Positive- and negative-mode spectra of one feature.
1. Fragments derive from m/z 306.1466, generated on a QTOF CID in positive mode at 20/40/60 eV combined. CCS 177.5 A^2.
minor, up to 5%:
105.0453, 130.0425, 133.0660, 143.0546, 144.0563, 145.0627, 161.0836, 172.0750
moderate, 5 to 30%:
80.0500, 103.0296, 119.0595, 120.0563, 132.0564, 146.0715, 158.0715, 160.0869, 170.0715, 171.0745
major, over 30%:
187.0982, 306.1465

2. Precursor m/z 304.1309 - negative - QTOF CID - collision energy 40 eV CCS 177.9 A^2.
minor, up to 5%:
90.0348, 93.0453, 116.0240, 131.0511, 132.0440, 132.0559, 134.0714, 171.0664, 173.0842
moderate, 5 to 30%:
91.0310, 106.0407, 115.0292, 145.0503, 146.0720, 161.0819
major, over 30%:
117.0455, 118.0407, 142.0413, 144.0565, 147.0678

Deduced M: 305.1393 from 306.1466 as [M+H]+, 305.1382 from 304.1309 as [M-H]-.
Formula: C16H15N7
Fragments: from the [M-H]- precursor, 147.0678 C7H7N4-; 144.0565 C8H6N3-; 142.0413 C8H4N3-; 118.0407 C6H4N3-; 117.0455 C7H5N2-
Smiles: Cc1cc2c(N3CC(Nc4ncccc4C#N)C3)nccn2n1
